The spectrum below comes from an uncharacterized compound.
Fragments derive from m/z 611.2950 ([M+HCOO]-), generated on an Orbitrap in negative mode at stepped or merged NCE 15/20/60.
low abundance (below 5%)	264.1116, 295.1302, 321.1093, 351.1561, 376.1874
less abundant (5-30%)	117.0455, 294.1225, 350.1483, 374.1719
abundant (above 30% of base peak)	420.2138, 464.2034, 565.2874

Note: [M+HCOO]- assumed; M = 611.2950 - 44.9982 = 566.2968 Da.
formula_candidates=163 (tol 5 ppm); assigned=C28H38N8O5; error=+0.5 ppm; rdbe=14
Interpreting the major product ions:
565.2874 C28H37N8O5-, loss of formic acid from the adduct (CH2O2)
464.2034 C23H26N7O4-, loss of C6H13NO3
117.0455 C7H5N2-, loss of C22H34N6O7
The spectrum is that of HDACs/mTOR Inhibitor 1, C28H38N8O5, SMILES CC1CN(C(=O)Nc2ccc(-c3nc(N4CCOCC4)c4cnn(CCCCCCC(=O)NO)c4n3)cc2)CCO1.
A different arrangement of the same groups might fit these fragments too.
